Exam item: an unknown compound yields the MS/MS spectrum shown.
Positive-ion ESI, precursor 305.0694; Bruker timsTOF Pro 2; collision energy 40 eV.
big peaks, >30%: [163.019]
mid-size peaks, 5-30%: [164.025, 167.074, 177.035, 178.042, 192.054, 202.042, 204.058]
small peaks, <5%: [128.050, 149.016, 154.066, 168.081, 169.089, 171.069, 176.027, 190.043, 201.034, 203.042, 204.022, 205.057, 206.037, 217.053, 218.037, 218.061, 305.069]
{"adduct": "[M+H]+", "formula": "C15H13ClN2O3", "smiles": "O=C(O)CN(C(=O)c1ccnc2cc(Cl)ccc12)C1CC1"}
